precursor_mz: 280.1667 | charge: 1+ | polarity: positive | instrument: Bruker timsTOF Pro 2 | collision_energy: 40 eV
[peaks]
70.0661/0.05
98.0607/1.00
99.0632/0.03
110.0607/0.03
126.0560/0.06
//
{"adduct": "[M+H]+", "candidate_formulas": "C12H26NO4P (-1.9 ppm), C13H26ClNO3 (-2.5 ppm), C14H21N3O3 (+4.1 ppm), C12H18FN7 (-4.8 ppm); 11 CHNOPSFCl formulas within 10 ppm", "formula": "C14H21N3O3", "groups": "amide; lactam; tertiary amine; furan", "smiles": "CN(C)C(CNC(=O)CN1CCCC1=O)c1ccco1"}
